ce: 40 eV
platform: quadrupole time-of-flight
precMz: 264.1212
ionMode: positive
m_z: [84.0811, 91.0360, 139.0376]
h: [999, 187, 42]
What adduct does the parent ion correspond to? [M+H-H2O]+. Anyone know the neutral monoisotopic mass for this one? 281.1239. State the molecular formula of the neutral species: C12H18F3NO3. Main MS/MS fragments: 139.0376 C5H6F3O+; 91.0360 C4H5F2+; 84.0811 C5H10N+. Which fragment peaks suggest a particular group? 84.0811 = tetrahydropyridinium (piperidine type). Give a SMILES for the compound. C1CCCN(C(=O)CC(C)C(F)(F)F)C1CC(=O)O.
